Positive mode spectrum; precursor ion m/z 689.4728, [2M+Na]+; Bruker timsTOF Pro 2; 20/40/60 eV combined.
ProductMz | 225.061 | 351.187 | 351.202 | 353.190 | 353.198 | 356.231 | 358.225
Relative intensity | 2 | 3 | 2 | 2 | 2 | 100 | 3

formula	C19H31N3O2
